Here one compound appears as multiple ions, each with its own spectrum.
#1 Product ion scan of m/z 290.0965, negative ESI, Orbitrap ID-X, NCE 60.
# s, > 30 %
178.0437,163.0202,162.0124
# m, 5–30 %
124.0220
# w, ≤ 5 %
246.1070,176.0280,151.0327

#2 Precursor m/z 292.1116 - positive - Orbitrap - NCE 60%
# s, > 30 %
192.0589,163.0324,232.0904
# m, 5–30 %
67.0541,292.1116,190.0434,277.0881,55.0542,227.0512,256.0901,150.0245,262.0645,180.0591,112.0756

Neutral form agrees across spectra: 291.1038 from 290.0965 as [M-H]-, 291.1043 from 292.1116 as [M+H]+.
Question: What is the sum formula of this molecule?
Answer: C14H17N3O2S
Question: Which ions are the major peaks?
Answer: from the [M+H]+ precursor, 232.0904 C12H14N3S+; 192.0589 C9H10N3S+; 190.0434 C9H8N3S+; 163.0324 C8H7N2S+; 67.0541 C5H7+
Question: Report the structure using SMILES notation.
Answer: CCc1cc2c(N3CC(C)C(C(=O)O)C3)ncnc2s1
